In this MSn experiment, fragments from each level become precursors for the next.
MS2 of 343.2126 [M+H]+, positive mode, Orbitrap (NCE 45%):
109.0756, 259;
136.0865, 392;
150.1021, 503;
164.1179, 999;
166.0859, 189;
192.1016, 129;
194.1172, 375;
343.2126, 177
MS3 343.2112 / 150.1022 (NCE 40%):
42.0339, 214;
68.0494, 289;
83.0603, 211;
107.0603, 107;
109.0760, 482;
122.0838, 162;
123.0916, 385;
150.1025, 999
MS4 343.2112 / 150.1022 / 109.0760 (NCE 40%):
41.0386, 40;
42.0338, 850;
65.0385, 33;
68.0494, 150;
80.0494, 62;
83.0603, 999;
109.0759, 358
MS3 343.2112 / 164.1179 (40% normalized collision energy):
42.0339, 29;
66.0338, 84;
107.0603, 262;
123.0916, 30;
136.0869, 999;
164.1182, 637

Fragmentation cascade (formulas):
C19H27N4O2+, minus C11H15NO2 gives C8H12N3+, minus C2H3N gives C6H9N2+
C19H27N4O2+, minus C10H13NO2 gives C9H14N3+
formula	C19H26N4O2
smiles	COc1cc(OC)cc(N2CCCN(c3cc(C)nc(C)n3)CC2)c1
